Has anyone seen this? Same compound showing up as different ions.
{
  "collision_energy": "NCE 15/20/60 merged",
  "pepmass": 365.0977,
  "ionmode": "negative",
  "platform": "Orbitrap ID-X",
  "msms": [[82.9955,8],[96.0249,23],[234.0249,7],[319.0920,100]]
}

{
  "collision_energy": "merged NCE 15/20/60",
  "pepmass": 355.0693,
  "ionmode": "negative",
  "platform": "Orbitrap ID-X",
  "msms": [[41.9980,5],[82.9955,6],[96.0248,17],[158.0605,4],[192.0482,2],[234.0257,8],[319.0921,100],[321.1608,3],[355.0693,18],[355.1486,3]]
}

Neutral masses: 320.0995 from 365.0977 as [M+HCOO]-, 320.0999 from 355.0693 as [M+Cl]-.
formula: C16H17FN2O2S
fragments: from the [M+HCOO]- precursor, 319.0920 C16H16FN2O2S-; 96.0249 C5H3FN-; 82.9955 C4H3S-
smiles: C1(C(NC(=O)c2cncc(F)c2)c2cccs2)CCOCC1
